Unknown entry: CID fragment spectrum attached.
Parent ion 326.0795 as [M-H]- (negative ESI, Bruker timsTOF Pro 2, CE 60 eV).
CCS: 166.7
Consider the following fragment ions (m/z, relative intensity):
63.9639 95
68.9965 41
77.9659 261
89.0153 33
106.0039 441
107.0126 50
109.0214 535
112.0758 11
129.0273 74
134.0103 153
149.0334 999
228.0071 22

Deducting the [M-H]- adduct from the precursor gives 326.0795 + 1.0073 = 327.0868 Da.
Formula: C11H16F3N3O3S, +1.0 ppm, RDBE 4 (one of 68 candidates at 10 ppm).
With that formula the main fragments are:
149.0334 C5H4F3N2-, loss of C6H11NO3S
129.0273 C5H3F2N2-, loss of C6H12FNO3S
77.9659 NO2S-, loss of C11H15F3N2O
68.9965 CF3-, loss of C10H15N3O3S
63.9639 O2S-, loss of C11H15F3N3O
Likely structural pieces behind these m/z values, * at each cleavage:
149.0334 *c1cn(C)nc1C(F)(F)F
77.9659 *NS(*)(=O)=O
68.9965 *C(F)(F)F
Identification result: rac-N-[(2R,3S)-2-ethyloxolan-3-yl]-1-methyl-3-(trifluoromethyl)-1H-pyrazole-4-sulfonamide (C11H16F3N3O3S) with SMILES CCC1OCCC1NS(=O)(=O)c1cn(C)nc1C(F)(F)F.
